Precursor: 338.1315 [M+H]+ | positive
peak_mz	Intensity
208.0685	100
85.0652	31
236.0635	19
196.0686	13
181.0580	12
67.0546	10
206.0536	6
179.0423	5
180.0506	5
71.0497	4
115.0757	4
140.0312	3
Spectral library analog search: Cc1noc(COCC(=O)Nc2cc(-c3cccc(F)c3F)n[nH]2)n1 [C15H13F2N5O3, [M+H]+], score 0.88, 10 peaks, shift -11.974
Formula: C16H17F2N3O3
Assign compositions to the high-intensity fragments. 236.0635 C11H8F2N3O+; 208.0685 C10H8F2N3+; 85.0652 C5H9O+
How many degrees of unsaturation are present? 9
Any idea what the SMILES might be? O=C(COCC1CCCO1)Nc1cc(-c2c(F)cccc2F)[nH]n1
Instrument: Bruker timsTOF Pro 2
Which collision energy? 40 eV
Collision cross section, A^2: 173.4
